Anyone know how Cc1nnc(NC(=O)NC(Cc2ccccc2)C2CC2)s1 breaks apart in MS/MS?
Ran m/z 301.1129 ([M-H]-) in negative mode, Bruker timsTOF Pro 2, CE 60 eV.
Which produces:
72.987 / 100; 80.025 / 17; 114.013 / 78 "C3H4N3S-"; 114.022 / 11
Collision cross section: 178.8
